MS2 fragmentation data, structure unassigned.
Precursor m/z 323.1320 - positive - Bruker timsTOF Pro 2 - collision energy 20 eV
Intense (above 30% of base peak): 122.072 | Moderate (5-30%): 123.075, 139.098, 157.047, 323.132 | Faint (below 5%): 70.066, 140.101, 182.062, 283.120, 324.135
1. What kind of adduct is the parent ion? [M+H]+
2. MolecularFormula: C15H16F2N4O2
3. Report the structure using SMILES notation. O=C(Cc1ccccc1OC(F)F)NC1(c2nnc[nH]2)CCC1
4. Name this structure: 2-[2-(difluoromethoxy)phenyl]-N-[1-(4H-1,2,4-triazol-3-yl)cyclobutyl]acetamide
